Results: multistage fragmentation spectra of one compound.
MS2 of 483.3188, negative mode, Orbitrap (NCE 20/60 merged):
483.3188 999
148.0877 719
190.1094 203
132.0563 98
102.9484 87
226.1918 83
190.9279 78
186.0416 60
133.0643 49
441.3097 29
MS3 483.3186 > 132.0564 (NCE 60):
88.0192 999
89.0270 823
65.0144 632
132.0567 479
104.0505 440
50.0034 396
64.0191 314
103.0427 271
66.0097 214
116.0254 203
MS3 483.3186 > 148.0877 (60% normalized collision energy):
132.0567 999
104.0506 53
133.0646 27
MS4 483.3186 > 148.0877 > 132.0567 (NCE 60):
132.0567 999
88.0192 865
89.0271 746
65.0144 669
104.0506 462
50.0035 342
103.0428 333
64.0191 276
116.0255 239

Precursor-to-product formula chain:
C25H39N8O2- -(C17H29N5O2)-> C8H10N3- -(CH4)-> C7H6N3-
1. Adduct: [M-H]-
2. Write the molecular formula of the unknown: C25H40N8O2
3. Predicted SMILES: C(C)(C)(C)c1cc2ncnc(NC3CCN(C4CCC(NC(C)(C)C)CC4NC(C)=O)C3=O)n2n1
